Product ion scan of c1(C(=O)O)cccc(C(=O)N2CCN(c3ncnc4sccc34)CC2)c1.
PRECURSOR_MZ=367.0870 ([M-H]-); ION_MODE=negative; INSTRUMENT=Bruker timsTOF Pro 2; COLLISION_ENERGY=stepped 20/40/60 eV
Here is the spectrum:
107.992|4
135.002|6 (C6H3N2S-)
146.061|7 (C9H8NO-)
149.018|46 (C7H5N2S-)
150.015|12 (C6H4N3S-)
176.029|100 (C8H6N3S-)
323.099|9 (C17H15N4OS-)
367.088|49 (C18H15N4O3S-)
